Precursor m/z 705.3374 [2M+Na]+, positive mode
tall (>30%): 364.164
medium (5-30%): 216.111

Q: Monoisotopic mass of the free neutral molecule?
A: 341.1739
Q: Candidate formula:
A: C19H23N3O3
Q: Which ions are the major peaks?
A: 364.164 C19H23N3NaO3+; 216.111 C10H15N3NaO+
Q: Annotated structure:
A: CCc1nnc(C23CCC2CCN3C(=O)c2cccc(CC)c2O)o1
Q: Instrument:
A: Bruker timsTOF Pro 2
Q: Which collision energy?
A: 40 eV
Q: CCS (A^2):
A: 257.5
